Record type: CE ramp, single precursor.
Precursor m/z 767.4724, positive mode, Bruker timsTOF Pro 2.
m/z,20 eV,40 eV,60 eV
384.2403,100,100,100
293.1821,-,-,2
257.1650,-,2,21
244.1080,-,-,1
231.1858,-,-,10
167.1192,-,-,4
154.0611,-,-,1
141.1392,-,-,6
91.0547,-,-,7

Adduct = [2M+H]+
Fragments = 384.2403 C21H30N5O2+; 257.1650 C16H21N2O+; 231.1858 C15H23N2+
Formula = C21H29N5O2
Smiles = COc1nn(C)cc1NC(=O)N1CCC2(CCN(Cc3ccccc3)CC2)C1
Name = 8-benzyl-N-(3-methoxy-1-methyl-1H-pyrazol-4-yl)-2,8-diazaspiro[4.5]decane-2-carboxamide
